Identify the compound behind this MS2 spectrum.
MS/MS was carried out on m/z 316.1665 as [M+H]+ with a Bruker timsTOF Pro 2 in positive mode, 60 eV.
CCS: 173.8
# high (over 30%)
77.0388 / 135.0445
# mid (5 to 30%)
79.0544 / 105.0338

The [M+H]+ assignment implies a neutral mass of 316.1665 - 1.0073 = 315.1592 Da.
Neutral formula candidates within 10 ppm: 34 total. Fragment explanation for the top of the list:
C14H22FN3O4 -0.7 ppm, 100%
C10H21N9OS +0.8 ppm, 100%
C15H26NO4P -2.3 ppm, 100%
C17H21N3O3 +3.0 ppm, 100%
C12H22ClN7O +5.7 ppm, 100%
Candidate C17H21N3O3 preferred (+3.0 ppm, RDBE 9); candidates such as C14H22FN3O4 achieve the same coverage only with more heteroatom kinds.
Main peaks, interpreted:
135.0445 C8H7O2+, loss of C9H15N3O; methylenedioxybenzyl or methoxybenzoyl
105.0338 C7H5O+, loss of C10H17N3O2
79.0544 C6H7+, loss of C11H15N3O3
77.0388 C6H5+, loss of C11H17N3O3; phenyl
Conclusion: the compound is CCN(Cc1ccc2c(c1)OCO2)C(=O)Cn1nc(C)cc1C, formula C17H21N3O3.
